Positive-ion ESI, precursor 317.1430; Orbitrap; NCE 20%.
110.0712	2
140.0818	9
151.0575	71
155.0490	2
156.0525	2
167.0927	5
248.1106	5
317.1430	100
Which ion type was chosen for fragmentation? [M+H]+. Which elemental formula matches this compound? C16H20N4OS. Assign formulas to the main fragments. 248.1106 C14H18NOS+, 167.0927 C7H11N4O+, 151.0575 C9H11S+. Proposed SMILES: O=C(N1CC(Cn2cncn2)C1)C1(c2cccs2)CCCC1.
